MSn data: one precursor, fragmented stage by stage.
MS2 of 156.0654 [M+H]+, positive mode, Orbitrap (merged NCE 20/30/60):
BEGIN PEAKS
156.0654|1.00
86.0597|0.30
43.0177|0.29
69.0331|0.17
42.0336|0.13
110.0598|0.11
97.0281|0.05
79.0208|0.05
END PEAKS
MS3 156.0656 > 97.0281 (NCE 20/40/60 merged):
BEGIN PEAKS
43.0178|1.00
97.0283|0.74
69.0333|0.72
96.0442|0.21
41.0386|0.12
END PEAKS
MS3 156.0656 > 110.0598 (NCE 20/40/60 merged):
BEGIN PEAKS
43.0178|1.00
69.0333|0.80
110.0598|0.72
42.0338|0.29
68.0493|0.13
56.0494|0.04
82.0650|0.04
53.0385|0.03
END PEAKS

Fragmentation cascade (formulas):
C7H10NO3+ -(C2H5NO)-> C5H5O2+
C7H10NO3+ -(CH2O2)-> C6H8NO+
formula	C7H9NO3
smiles	Cc1noc(C)c1CC(=O)O
